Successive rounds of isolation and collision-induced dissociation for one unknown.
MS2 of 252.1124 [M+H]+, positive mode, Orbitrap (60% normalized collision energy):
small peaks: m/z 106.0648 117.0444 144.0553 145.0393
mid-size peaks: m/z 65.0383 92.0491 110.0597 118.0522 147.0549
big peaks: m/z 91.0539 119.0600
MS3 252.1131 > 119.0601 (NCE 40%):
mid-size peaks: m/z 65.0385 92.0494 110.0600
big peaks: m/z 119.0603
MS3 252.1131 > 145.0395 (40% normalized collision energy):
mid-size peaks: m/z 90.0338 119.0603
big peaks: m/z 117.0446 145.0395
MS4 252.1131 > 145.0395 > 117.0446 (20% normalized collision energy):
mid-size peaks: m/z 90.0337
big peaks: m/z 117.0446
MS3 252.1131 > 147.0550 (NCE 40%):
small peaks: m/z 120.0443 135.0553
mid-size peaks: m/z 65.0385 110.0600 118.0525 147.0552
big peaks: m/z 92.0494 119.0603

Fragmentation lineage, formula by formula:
C15H14N3O+ -(C8H7NO)-> C7H7N2+
C15H14N3O+ -(C7H9N)-> C8H5N2O+ -(CO)-> C7H5N2+
C15H14N3O+ -(C7H7N)-> C8H7N2O+
formula: C15H13N3O
smiles: O=C(NCc1ccccc1)c1c[nH]c2ncccc12
